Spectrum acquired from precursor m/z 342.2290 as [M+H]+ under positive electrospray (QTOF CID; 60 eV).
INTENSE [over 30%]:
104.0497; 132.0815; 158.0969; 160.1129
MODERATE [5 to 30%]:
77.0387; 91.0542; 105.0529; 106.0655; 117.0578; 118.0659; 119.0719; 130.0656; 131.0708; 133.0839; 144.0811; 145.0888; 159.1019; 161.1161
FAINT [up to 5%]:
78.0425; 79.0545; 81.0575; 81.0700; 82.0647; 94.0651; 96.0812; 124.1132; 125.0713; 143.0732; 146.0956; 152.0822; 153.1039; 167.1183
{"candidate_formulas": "C11H29ClFN9 (-0.4 ppm), C19H27N5O (+0.5 ppm), C19H35NS2 (+1.9 ppm), C19H32FNOS (+8.4 ppm); 19 CHNOPSFCl formulas within 10 ppm", "formula": "C19H27N5O", "fragments": "160.1129 C11H14N+; 158.0969 C11H12N+; 132.0815 C9H10N+; 130.0656 C9H8N+; 118.0659 C8H8N+; 106.0655 C7H8N+; 104.0497 C7H6N+; 77.0387 C6H5+", "smiles": "N(CCCn1ccnc1)C(=O)N(C)C1CCCN(c2ccccc2)C1"}
